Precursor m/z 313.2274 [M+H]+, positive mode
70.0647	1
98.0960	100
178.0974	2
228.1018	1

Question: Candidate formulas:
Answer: C20H28N2O (-0.1 ppm), C12H30ClFN6 (-1.0 ppm), C10H26F2N8O (+1.2 ppm), C17H29FN2O2 (-3.8 ppm), C13H25FN8 (+4.8 ppm); 6 CHNOPSFCl formulas within 5 ppm
Question: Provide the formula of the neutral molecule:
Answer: C20H28N2O
Question: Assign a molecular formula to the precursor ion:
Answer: C20H29N2O+
Question: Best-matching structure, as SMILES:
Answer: O=C(CCN1CCCCC1)Nc1c2c(cc3c1CCC3)CCC2
Question: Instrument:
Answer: Orbitrap ID-X
Question: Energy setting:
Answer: 45% (normalized)
